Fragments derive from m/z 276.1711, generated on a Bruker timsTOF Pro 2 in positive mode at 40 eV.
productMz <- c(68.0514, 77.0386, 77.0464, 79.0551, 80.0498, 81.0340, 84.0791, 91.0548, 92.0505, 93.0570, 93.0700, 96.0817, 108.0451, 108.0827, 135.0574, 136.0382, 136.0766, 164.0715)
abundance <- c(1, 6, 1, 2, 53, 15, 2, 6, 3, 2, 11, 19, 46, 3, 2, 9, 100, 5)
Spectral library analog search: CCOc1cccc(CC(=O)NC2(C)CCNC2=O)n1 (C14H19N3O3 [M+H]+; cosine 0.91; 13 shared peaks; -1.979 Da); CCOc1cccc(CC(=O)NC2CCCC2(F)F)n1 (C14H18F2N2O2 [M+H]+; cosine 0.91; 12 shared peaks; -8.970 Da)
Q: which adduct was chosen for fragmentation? [M+H]+
So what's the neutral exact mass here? 275.1634
Chemical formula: C15H21N3O2
SMILES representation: CCOc1cccc(CC(=O)NC2CC3(C2)CC3N)n1
Name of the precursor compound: N-{1-aminospiro[2.3]hexan-5-yl}-2-(6-ethoxypyridin-2-yl)acetamide
